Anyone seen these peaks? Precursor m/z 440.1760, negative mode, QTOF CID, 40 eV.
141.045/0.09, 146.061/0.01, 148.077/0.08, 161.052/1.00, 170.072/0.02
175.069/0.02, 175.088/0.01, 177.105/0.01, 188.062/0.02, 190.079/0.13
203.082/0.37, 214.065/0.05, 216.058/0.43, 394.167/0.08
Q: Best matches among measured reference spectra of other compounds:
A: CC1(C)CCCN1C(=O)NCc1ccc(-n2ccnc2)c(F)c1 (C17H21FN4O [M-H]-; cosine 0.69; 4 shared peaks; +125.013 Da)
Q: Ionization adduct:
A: [M+HCOO]-
Q: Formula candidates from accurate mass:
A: C20H29NO5S (+2.9 ppm), C23H26ClN3O (+3.4 ppm), C21H22FN5O2 (+5.2 ppm), C18H28F3NO3S (+9.1 ppm); 86 CHNOPSFCl formulas within 10 ppm
Q: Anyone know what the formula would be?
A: C21H22FN5O2
Q: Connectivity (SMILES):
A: CN(C)C(=O)c1ccc(CNC(=O)NCc2ccc(-n3ccnc3)c(F)c2)cc1
